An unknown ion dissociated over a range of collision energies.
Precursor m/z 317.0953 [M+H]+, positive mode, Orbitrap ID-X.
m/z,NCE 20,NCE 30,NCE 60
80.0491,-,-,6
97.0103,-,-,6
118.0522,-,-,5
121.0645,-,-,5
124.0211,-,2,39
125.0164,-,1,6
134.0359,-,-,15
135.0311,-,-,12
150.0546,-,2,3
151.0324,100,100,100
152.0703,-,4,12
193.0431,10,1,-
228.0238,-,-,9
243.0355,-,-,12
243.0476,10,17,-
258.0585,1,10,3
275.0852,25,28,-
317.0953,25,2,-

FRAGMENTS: 275.0852 C14H15N2O2S+; 243.0476 C14H11O2S+; 193.0431 C9H9N2OS+; 152.0703 C8H10NO2+; 151.0324 C7H7N2S+; 134.0359 C8H6O2+; 124.0211 C6H6NS+
FORMULA: C16H16N2O3S
SMILES: COc1ccc(C2CC(c3ccsc3)=NN2C(C)=O)cc1O
